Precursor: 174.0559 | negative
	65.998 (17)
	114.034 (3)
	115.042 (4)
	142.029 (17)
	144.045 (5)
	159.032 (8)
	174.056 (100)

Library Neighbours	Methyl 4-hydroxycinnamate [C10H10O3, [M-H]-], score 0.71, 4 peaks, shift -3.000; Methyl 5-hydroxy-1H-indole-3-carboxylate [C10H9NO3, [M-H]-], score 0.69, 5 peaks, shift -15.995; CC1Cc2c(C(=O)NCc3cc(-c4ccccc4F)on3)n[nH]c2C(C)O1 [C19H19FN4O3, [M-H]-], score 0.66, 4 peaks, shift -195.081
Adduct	[M-H]-
Formula	C10H9NO2
Fragments	159.032 C9H5NO2-; 144.045 C9H6NO-; 142.029 C9H4NO-; 115.042 C8H5N-; 114.034 C8H4N-
Neutral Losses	CH3 (a methyl radical) to 159.032, CH2O (formaldehyde) to 144.045, CH4O (methanol) to 142.029
Rdbe	7
Class	Organoheterocyclic compounds > Indoles and derivatives > Indolecarboxylic acids and derivatives
Np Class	Alkaloids / Tryptophan alkaloids
Name	Methyl indole-3-carboxylate
Smiles	COC(=O)c1c[nH]c2ccccc12
Instrument	Orbitrap ID-X
Collision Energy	NCE 20/45/60 merged
